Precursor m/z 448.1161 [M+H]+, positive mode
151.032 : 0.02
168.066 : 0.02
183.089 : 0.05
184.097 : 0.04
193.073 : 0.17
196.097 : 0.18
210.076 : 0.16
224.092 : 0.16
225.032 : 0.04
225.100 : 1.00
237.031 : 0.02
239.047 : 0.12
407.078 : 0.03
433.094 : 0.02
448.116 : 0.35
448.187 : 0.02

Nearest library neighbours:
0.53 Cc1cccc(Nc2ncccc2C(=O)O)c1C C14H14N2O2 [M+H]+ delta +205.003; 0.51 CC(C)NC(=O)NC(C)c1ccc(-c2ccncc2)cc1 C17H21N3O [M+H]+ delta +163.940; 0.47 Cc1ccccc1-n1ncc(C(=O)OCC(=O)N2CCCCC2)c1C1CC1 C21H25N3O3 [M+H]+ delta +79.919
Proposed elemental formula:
C22H22ClNO7
Which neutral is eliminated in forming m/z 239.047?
C10H11NO4
Which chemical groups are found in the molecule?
amide, methoxy, benzene ring, aryl chloride
Suggested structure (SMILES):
COc1cc(NC(=O)COc2cc3oc(=O)c(C)c(C)c3cc2Cl)cc(OC)c1OC
MS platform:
Orbitrap ID-X
Collision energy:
20% (normalized)
